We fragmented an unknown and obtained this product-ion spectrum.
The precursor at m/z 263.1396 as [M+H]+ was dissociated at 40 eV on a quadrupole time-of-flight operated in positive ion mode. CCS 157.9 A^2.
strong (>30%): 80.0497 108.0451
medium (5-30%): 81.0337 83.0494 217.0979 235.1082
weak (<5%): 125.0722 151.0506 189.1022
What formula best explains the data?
C14H18N2O3
Translate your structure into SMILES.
CCOc1cccc(CN2C(=O)C(C)C(C)C2=O)n1
What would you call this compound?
1-[(6-ethoxypyridin-2-yl)methyl]-3,4-dimethylpyrrolidine-2,5-dione
